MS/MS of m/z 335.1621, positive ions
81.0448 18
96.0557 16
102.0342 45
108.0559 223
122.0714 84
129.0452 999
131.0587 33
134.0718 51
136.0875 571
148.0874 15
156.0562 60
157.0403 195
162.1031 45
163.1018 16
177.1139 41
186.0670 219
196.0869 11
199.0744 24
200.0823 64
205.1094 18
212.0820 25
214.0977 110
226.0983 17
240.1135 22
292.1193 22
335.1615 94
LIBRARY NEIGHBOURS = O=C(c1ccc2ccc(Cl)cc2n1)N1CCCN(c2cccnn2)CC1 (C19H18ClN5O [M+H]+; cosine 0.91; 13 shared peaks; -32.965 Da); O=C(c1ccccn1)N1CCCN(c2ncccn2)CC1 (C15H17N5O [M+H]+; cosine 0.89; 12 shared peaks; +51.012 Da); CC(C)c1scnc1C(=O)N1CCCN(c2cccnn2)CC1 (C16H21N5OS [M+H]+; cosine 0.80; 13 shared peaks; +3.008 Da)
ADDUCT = [M+H]+
FORMULA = C18H18N6O
FRAGMENTS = 136.0875 C7H10N3+; 129.0452 C8H5N2+; 108.0559 C5H6N3+
RDBE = 13
SMILES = O=C(c1cnc2ccccc2n1)N1CCCN(c2cccnn2)CC1
INSTRUMENT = Bruker timsTOF Pro 2
COLLISION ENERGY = 40 eV
CCS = 173.8
